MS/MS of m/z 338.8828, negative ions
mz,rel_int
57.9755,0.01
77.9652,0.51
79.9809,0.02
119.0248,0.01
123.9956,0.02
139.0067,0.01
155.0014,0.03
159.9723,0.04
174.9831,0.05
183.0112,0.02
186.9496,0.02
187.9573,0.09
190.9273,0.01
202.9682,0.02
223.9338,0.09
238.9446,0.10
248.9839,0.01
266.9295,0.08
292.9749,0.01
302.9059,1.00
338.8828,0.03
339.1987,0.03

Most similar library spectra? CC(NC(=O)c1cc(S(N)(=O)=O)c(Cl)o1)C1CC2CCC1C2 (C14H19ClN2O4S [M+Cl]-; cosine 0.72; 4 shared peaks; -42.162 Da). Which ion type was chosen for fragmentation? [M+Cl]-. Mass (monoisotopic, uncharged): 303.9146. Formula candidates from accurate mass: C6H3Cl2FN2O5S (+3.4 ppm), C6H6Cl2N2O4S2 (-4.0 ppm), C8Cl2FN4O2P (+4.6 ppm); 10 CHNOPSFCl formulas within 5 ppm. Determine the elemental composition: C6H6Cl2N2O4S2. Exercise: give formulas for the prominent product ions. 302.9059 C6H5Cl2N2O4S2-, 266.9295 C6H4ClN2O4S2-, 223.9338 C6H4Cl2NO2S-, 187.9573 C6H3ClNO2S-, 77.9652 NO2S-. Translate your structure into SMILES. NS(=O)(=O)c1cc(Cl)c(Cl)c(S(N)(=O)=O)c1. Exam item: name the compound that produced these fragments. dichlorphenamide. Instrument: Orbitrap ID-X, MSn scans merged into one pseudo-MS2. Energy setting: NCE 15/20/40/60 merged.
